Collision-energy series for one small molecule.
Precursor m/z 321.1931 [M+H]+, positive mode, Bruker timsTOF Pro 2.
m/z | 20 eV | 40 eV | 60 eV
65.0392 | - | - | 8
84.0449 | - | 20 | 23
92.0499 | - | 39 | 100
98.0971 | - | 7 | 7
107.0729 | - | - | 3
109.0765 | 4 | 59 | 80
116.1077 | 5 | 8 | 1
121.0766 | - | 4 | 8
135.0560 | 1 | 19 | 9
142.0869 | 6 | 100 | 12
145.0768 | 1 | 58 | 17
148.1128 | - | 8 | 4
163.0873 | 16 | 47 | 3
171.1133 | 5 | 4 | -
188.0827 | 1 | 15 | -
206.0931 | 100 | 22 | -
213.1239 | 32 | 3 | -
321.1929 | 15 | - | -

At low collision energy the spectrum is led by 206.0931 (C10H12N3O2+); at high energy, 92.0499 (C6H6N+) takes over.
1. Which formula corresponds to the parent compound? C16H24N4O3
2. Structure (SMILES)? Cc1ccc(NC(=O)CCNC(=O)N2CC(C)OC(C)C2)nc1
